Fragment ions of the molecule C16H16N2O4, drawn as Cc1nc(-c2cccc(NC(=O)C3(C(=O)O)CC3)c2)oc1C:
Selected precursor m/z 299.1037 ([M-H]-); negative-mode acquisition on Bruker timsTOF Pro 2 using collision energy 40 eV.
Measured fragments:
187.087 999 C11H11N2O-
117.046 192
185.072 102 C11H9N2O-
255.114 76 C15H15N2O2-
96.045 26 C5H6NO-
253.097 20 C15H13N2O2-
